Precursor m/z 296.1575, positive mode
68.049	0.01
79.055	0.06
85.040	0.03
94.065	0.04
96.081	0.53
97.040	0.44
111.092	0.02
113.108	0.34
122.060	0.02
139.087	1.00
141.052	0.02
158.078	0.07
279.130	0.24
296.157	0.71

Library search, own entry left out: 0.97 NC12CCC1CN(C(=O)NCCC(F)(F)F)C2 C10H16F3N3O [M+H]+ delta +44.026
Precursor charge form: [M+H]+
Molecular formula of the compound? C15H19F2N3O
Peak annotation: 139.087 C7H11N2O+; 97.040 C4H5N2O+; 96.081 C6H10N+
Substructures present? primary amine; urea; benzene ring; pyrrolidine; aryl fluoride
Annotation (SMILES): NC12CCC1CN(C(=O)NCCc1ccc(F)cc1F)C2
Instrument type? Bruker timsTOF Pro 2
Which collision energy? 20 eV
CCS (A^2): 161.8
